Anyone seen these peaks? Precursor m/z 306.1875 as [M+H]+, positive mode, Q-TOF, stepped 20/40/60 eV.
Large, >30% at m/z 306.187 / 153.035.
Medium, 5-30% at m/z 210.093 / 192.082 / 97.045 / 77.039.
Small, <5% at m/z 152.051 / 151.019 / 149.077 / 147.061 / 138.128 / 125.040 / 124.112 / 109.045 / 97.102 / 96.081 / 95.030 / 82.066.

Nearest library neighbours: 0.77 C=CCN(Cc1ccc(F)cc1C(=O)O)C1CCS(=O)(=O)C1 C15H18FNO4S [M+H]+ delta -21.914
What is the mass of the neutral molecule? 305.1791
Empirical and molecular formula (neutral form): C18H24FNO2
Q: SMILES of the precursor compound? CC1CCC(N(Cc2ccc(F)cc2C(=O)O)C2CC2)CC1
